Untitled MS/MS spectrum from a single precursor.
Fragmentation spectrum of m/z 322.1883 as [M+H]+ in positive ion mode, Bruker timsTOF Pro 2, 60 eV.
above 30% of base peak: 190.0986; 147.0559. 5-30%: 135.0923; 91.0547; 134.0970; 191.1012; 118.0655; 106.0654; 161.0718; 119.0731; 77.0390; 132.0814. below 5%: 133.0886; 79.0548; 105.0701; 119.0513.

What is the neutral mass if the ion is [M+H]+? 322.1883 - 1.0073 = 321.1810 Da.
Of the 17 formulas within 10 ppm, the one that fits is C15H23N5O3 (+2.9 ppm, RDBE 7).
Given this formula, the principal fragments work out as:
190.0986 C10H12N3O+, loss of C5H12N2O2
161.0718 C9H9N2O+, loss of C6H15N3O2
147.0559 C8H7N2O+, loss of C7H17N3O2
135.0923 C8H11N2+, loss of C7H13N3O3
119.0731 C8H9N+, loss of C7H15N4O3
118.0655 C8H8N+, loss of C7H16N4O3
106.0654 C7H8N+, loss of C8H16N4O3
We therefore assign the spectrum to NC(=O)c1cc(C2CCCN(CC(=O)N3CCOCC3)C2)n[nH]1, a compound of formula C15H23N5O3.
